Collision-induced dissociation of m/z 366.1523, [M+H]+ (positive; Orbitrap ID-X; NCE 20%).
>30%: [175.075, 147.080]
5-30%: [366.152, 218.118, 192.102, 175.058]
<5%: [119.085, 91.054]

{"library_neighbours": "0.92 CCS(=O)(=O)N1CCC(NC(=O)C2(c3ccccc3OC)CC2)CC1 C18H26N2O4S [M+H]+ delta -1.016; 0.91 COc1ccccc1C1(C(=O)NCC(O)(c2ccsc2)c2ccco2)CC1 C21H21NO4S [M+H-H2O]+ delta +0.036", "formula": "C22H23NO2S", "fragments": "175.075 C11H11O2+, 175.058 C11H11S+, 147.080 C10H11O+", "groups": "amide; methoxy; benzene ring; thiophene", "smiles": "COc1ccccc1C1(C(=O)NC(C)Cc2csc3ccccc23)CC1"}
